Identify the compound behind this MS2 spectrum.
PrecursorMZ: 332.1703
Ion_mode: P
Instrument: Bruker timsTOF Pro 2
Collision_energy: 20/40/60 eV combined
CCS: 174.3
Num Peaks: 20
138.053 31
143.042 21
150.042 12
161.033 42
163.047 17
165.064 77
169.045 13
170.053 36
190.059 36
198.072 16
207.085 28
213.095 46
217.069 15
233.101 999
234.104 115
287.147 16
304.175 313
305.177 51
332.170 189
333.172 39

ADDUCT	[M+H]+
NEUTRAL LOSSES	CO (carbon monoxide) to 304.175
FORMULA	C14H20F3N5O
GROUPS	lactam, aniline nitrogen, piperazine, pyrimidine, trifluoromethyl
SMILES	CCCC1C(=O)NCCN1c1nc(N(C)C)cc(C(F)(F)F)n1
